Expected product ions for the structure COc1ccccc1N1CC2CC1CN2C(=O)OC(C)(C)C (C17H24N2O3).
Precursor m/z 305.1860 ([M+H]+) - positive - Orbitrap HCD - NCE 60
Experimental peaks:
s, >30%	80.0492 [C5H6N+],82.0649 [C5H8N+]
m, 5-30%	55.0541 [C4H7+],123.0676 [C7H9NO+],134.0598 [C8H8NO+],136.0755 [C8H10NO+],173.0835 [C11H11NO+],188.1069 [C12H14NO+]
